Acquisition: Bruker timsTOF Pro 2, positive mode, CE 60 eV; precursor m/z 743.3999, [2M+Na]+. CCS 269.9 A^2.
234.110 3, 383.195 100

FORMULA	C20H28N2O4
FRAGMENTS	383.195 C20H28N2NaO4+
GROUPS	ester, amide, methoxy, benzene ring
SMILES	COC(=O)C1(NC(=O)CCN(Cc2ccccc2)C(C)=O)CCCCC1
